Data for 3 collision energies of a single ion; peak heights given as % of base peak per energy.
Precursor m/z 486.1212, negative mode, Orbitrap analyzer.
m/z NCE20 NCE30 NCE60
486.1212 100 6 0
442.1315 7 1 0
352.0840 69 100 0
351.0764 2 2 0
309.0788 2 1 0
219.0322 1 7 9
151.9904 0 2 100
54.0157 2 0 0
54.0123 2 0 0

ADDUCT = [M-H]-
FORMULA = C27H22ClN3O4
SMILES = Cn1nc(C(=O)N(Cc2ccccc2)Cc2ccc(C(=O)O)cc2)c2c1-c1cc(Cl)ccc1OC2
NAME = Nidufexor
